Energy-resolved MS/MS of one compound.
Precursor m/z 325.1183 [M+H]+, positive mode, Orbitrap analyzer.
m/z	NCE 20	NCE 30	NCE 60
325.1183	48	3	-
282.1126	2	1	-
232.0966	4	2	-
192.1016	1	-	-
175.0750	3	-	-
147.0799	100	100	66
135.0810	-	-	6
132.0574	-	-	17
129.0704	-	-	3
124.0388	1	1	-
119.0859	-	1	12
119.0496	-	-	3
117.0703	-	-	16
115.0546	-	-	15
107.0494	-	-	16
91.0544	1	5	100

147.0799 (C10H11O+) is most intense at low collision energy but is overtaken by 91.0544 (C7H7+) at high collision energy.
FRAGMENTS	147.0799 C10H11O+, 132.0574 C9H8O+, 119.0859 C9H11+, 117.0703 C9H9+, 115.0546 C9H7+, 107.0494 C7H7O+, 91.0544 C7H7+
FORMULA	C18H16N2O4
SMILES	COc1ccc(C2(C(=O)Nc3cc(-c4ccco4)no3)CC2)cc1
NAME	N-[3-(FURAN-2-YL)-1,2-OXAZOL-5-YL]-1-(4-METHOXYPHENYL)CYCLOPROPANE-1-CARBOXAMIDE
